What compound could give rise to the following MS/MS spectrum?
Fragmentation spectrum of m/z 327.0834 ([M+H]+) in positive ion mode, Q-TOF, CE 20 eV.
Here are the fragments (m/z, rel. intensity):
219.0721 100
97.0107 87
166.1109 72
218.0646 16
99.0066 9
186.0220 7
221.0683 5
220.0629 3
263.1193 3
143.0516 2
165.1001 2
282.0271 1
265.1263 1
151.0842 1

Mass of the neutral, [M+H]+ basis: 327.0834 - 1.0073 = 326.0761 Da
At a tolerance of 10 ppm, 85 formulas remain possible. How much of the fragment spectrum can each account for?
C12H12F2N6OS 0.0 ppm, 99%
C14H18N2O3S2 +0.7 ppm, 98%
C11H19FN2O4S2 -2.8 ppm, 98%
Parsimony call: C14H18N2O3S2 (+0.7 ppm, RDBE 7) beats C12H12F2N6OS, which covers the fragments equally but needs more heteroatom kinds.
My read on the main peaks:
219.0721 C12H13NOS+, loss of C2H6NO2S
218.0646 C12H12NOS+, loss of C2H7NO2S
186.0220 C7H8NO3S+, loss of C7H11NS
97.0107 C5H5S+, loss of C9H14N2O3S
Parts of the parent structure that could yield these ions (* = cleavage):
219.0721 *c1ccc(NCc2ccsc2)cc1OC
218.0646 *c1ccc(NCc2ccsc2)cc1OC
186.0220 *Nc1ccc(S(*)(=O)=O)c(OC)c1
97.0107 *Cc1ccsc1
In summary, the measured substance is COc1cc(NCc2ccsc2)ccc1S(=O)(=O)N(C)C, of composition C14H18N2O3S2.
